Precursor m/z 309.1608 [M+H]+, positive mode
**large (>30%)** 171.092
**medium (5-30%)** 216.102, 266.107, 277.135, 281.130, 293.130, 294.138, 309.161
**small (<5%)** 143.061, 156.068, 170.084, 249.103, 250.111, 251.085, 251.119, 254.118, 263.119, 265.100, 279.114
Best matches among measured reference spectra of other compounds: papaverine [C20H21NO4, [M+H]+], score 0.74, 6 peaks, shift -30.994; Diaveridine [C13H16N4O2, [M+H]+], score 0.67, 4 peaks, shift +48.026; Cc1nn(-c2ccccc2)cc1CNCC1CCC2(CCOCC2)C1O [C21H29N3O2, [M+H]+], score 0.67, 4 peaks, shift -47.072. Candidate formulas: C12H20N8S (+1.2 ppm), C17H25O3P (-2.0 ppm), C19H20N2O2 (+3.4 ppm), C13H22F2N2O4 (-4.0 ppm); 14 CHNOPSFCl formulas within 5 ppm. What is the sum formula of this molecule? C19H20N2O2. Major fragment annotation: 294.138 C18H18N2O2+, 293.130 C18H17N2O2+, 281.130 C17H17N2O2+, 266.107 C16H14N2O2+, 171.092 C11H11N2+. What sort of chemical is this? Benzenoids > Benzene and substituted derivatives > Methoxybenzenes. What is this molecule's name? Gts-21. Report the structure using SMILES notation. COc1ccc(C=C2CCCN=C2c2cccnc2)c(OC)c1. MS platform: Orbitrap ID-X. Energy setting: NCE 45%.
